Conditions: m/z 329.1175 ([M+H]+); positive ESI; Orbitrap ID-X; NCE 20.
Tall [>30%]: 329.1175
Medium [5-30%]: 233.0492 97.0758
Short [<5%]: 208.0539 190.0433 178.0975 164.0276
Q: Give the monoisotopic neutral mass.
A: 328.1106
Q: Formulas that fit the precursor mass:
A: C11H21FN2O6S (-0.6 ppm), C15H16N6OS (-1.2 ppm), C13H26FO2PS2 (+1.9 ppm), C12H22FO7P (+4.6 ppm); 35 CHNOPSFCl formulas within 5 ppm
Q: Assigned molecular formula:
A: C15H16N6OS
Q: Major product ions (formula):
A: 233.0492 C10H9N4OS+, 190.0433 C9H8N3S+, 97.0758 C5H9N2+
Q: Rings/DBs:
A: 11
Q: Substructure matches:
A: amide; thiophene; pyrazole; pyrimidine
Q: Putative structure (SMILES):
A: Cc1cc(C(=O)NC2CN(c3ncnc4ccsc34)C2)n(C)n1
